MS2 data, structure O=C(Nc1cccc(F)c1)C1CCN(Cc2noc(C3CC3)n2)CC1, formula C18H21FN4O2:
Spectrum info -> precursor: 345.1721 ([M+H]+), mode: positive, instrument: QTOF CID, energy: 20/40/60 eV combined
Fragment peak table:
big peaks: m/z 235.1247 [C13H16FN2O+]
mid-size peaks: m/z 345.1725 [C18H22FN4O2+] 192.0826 [C11H11FNO+] 96.0817 [C6H10N+] 234.1241 [C12H16N3O2+]
small peaks: m/z 138.0355 [C7H5FNO+] 206.0981 [C12H13FNO+] 110.0407 [C6H5FN+]
CCS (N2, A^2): 186.7
